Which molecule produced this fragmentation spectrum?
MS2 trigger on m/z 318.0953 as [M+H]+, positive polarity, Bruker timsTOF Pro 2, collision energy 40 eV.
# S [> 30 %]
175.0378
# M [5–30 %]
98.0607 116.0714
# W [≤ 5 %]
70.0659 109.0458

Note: [M+H]+ assumed; M = 318.0953 - 1.0073 = 317.0880 Da.
Formula: C14H14F3NO4, +1.7 ppm, RDBE 7 (one of 60 candidates at 10 ppm).
Top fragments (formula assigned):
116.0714 C5H10NO2+, loss of C9H5F3O2
98.0607 C5H8NO+, loss of C9H7F3O3
70.0659 C4H8N+, loss of C10H7F3O4; pyrrolinium (proline/pyrrolidine immonium)
Answer: 1-{2-[4-(trifluoromethoxy)phenyl]acetyl}pyrrolidine-3-carboxylic acid; C14H14F3NO4; O=C(O)C1CCN(C(=O)Cc2ccc(OC(F)(F)F)cc2)C1
